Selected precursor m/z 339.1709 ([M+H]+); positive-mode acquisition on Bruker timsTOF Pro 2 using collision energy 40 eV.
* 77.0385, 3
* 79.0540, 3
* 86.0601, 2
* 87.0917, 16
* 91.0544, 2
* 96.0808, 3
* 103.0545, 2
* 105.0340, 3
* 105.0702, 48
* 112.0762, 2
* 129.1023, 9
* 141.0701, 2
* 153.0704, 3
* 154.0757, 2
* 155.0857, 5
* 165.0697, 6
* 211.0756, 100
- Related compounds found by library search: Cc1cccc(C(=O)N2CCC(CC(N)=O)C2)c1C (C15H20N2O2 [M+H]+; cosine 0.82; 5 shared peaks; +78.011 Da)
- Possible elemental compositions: C20H22N2O3 (+1.7 ppm), C14H23N6O2P (+4.8 ppm), C15H28FO5P (-6.6 ppm), C18H21F3N2O (+8.9 ppm), C17H23F5O (-9.7 ppm); 44 CHNOPSFCl formulas within 10 ppm
- Determine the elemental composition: C20H22N2O3
- Peak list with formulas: 211.0756 C14H11O2+, 129.1023 C6H13N2O+, 87.0917 C4H11N2+
- Are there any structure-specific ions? 105.0340 = benzoyl; 77.0385 = phenyl
- Rings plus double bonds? 11
- 2D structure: CC(=O)N1CCN(C(=O)c2cc(Cc3ccccc3)ccc2O)CC1
